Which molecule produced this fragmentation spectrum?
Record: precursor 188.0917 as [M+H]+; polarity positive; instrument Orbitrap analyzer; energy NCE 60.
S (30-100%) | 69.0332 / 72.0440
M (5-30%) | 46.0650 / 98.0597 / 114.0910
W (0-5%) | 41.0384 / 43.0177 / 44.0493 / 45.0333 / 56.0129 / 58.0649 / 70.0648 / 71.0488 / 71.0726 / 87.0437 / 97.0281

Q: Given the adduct [M+H]+, what is the neutral mass? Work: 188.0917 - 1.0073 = 187.0844 Da.
Within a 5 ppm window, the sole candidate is C8H13NO4 (error -0.2 ppm, RDBE 3).
Top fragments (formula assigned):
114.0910 C6H12NO+, loss of C2H2O3
98.0597 C5H8NO+, loss of C3H6O3
72.0440 C3H6NO+, loss of C5H8O3
71.0488 C4H7O+, loss of C4H7NO3
69.0332 C4H5O+, loss of C4H9NO3
46.0650 C2H8N+, loss of C6H6O4
41.0384 C3H5+, loss of C5H9NO4
These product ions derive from CN(C)C(=O)C1CCC(C(=O)O)O1, molecular formula C8H13NO4.
